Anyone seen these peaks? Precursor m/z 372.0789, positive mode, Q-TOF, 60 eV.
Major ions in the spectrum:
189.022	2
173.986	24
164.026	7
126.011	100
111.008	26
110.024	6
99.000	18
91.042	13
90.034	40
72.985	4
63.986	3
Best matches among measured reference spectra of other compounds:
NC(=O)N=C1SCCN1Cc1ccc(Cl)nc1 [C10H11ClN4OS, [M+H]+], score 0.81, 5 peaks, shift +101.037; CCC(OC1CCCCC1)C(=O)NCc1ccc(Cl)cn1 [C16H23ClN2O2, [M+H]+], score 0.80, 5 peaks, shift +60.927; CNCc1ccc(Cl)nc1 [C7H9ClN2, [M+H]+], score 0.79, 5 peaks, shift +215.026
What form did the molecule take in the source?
[M+H]+
Neutral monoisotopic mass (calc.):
371.0707
Formulas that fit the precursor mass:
C11H17ClF2N5O3P (-2.5 ppm), C15H18ClN3O4S (+2.6 ppm), C12H22ClN3O4S2 (-6.5 ppm), C20H18ClNO2S (-8.2 ppm); 142 CHNOPSFCl formulas within 10 ppm
Write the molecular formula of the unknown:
C15H18ClN3O4S
Which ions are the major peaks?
173.986 C5H4NO4S+; 126.011 C6H5ClN+; 110.024 C5H4NO2+; 91.042 C6H5N+; 90.034 C6H4N+
Structure, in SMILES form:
CC(C)(C)NS(=O)(=O)c1ccc(C(=O)NCc2ncccc2Cl)o1
